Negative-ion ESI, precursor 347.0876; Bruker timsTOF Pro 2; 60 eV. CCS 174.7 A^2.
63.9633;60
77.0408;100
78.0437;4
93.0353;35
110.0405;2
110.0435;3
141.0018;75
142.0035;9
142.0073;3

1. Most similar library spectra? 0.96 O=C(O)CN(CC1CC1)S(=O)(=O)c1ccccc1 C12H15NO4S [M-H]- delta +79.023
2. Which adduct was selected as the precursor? [M-H]-
3. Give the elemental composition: C17H17FN2O3S
4. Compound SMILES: C=CCN(CC(=O)Nc1cccc(F)c1)S(=O)(=O)c1ccccc1
